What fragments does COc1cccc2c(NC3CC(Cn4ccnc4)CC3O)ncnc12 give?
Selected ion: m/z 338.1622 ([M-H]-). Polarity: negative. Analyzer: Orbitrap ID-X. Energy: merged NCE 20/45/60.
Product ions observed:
Strong (30-100%)	338.162 67.030 159.043
Medium (5-30%)	174.067 186.067
Weak (0-5%)	160.051 172.051 83.050
